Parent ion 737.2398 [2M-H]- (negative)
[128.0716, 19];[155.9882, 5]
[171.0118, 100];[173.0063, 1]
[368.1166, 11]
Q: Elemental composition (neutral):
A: C17H23NO6S
Q: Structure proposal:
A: CS(=O)(=O)c1ccc(OCCCC(=O)N2CCCC(C(=O)O)C2)cc1
Q: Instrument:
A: Bruker timsTOF Pro 2
Q: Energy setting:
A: 60 eV
Q: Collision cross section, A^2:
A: 270.0
